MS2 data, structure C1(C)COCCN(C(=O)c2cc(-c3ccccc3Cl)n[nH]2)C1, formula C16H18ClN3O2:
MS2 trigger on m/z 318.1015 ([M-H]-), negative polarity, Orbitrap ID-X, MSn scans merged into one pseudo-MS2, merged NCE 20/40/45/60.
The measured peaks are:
41.9980 (67, CNO-), 44.0137 (44, CH2NO-), 65.0141 (54, C3HN2-), 66.0343 (321, C4H4N-), 114.0349 (24), 141.0458 (40, C9H5N2-), 177.0223 (814, C9H6ClN2-), 318.1013 (999, C16H17ClN3O2-)
